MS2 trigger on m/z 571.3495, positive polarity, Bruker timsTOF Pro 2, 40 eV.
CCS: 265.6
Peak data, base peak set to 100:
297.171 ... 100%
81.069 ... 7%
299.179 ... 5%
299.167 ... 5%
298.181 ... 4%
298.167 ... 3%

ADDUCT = [2M+Na]+
FORMULA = C15H22N4O
FRAGMENTS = 81.069 C6H9+
RDBE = 7
SMILES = O=C(c1cc[nH]n1)N1CCN(C2CC3CCC2C3)CC1
